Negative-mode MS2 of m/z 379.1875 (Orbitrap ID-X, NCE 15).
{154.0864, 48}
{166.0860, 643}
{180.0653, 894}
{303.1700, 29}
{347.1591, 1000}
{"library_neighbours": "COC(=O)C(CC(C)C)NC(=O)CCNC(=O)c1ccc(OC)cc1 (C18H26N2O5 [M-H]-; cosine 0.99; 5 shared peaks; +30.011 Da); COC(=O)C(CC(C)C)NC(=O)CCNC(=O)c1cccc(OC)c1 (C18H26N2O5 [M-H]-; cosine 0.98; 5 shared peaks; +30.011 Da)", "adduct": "[M-H]-", "formula": "C19H28N2O6", "rdbe": "7", "smiles": "c1(C(=O)NCCC(=O)NC(CC(C)C)C(=O)OC)ccc(OC)c(OC)c1"}
